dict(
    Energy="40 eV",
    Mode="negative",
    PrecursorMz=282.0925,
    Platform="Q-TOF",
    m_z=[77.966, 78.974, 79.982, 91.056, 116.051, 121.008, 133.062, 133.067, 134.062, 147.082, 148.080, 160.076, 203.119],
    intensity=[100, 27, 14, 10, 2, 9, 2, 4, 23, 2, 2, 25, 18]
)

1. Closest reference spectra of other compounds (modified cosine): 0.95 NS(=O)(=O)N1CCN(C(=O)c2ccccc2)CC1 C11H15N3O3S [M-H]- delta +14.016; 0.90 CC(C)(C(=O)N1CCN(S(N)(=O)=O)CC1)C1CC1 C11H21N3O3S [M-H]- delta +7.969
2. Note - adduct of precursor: [M-H]-
3. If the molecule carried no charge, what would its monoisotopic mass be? 283.0991
4. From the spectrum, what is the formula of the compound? C12H17N3O3S
5. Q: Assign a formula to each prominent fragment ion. 160.076 C10H10NO-, 78.974 HNO2S-, 77.966 NO2S-
6. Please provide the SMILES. Cc1cccc(C(=O)N2CCN(S(N)(=O)=O)CC2)c1
7. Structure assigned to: 4-(3-methylbenzoyl)piperazine-1-sulfonamide
